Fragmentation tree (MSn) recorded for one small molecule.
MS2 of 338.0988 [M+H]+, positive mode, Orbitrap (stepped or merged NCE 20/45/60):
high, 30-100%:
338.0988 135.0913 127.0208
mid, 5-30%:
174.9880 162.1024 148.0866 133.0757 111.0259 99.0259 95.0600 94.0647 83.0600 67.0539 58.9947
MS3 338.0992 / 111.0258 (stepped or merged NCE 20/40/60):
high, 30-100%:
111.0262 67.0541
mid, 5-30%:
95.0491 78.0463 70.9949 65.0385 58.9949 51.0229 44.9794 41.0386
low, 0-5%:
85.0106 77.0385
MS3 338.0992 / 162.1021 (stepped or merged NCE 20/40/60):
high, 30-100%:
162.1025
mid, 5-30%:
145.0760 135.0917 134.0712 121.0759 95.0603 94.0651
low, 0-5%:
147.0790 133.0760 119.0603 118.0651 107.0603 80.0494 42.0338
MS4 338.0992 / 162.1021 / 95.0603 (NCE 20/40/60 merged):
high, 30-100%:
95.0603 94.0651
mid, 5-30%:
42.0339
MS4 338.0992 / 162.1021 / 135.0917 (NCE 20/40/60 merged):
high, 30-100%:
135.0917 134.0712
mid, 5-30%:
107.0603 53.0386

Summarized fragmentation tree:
C15H20N3O2S2+, minus C9H13N3O2S gives C6H7S+
C15H20N3O2S2+, minus C6H8O2S2 gives C9H12N3+, minus CHN gives C8H11N2+
Q: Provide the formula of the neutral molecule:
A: C15H19N3O2S2
Q: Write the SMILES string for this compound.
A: O=S(=O)(c1sc(C)cc1C)N1CCC=C(c2cnn(C)c2)C1
